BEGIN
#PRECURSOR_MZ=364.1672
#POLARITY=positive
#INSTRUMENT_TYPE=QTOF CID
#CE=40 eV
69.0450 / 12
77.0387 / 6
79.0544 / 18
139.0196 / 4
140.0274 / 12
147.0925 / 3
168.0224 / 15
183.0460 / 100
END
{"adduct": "[M+H]+", "neutral_mass": "363.1594", "precursor_ion": "C18H23FN3O4+", "fragments": "183.0460 C9H8FO3+; 139.0196 C7H4FO2+; 79.0544 C6H7+; 77.0387 C6H5+; 69.0450 C3H5N2+", "diagnostic_ions": "77.0387 = phenyl", "formula": "C18H22FN3O4", "rdbe": "9", "groups": "amide, alcohol, methoxy, benzene ring, pyrazole, aryl fluoride", "smiles": "COc1ccc(F)c(C(=O)NC2CC(Cn3cccn3)CC2O)c1OC"}
